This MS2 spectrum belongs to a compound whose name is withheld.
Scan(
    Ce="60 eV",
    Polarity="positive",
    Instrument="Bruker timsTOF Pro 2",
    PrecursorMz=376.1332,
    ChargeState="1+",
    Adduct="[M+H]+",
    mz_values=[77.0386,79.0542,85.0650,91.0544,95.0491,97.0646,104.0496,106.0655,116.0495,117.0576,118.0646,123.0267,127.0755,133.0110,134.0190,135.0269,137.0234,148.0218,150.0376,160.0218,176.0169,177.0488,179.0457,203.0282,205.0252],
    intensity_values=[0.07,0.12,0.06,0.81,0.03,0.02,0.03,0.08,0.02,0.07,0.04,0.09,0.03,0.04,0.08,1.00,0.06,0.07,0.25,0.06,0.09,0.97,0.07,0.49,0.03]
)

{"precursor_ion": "C18H22N3O4S+", "fragments": "203.0282 C10H7N2OS+; 177.0488 C9H9N2S+; 106.0655 C7H8N+; 91.0544 C7H7+; 79.0542 C6H7+", "formula": "C18H21N3O4S", "rdbe": "10", "groups": "ester; methoxy; urea; benzene ring; thiazole", "smiles": "COC(=O)CC1(NC(=O)Nc2ncc(-c3ccccc3)s2)CCOCC1", "name": "methyl 2-(4-{[(5-phenyl-1,3-thiazol-2-yl)carbamoyl]amino}oxan-4-yl)acetate"}
